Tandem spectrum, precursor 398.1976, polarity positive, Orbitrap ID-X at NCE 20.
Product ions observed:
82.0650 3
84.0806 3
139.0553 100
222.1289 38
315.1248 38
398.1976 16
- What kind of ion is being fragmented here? [M+H]+
- What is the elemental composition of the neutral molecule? C21H24FN5O2
- Structure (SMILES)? COc1ccc(CN2CCC(Oc3ncc(-c4cnn(C)c4)cn3)CC2)cc1F
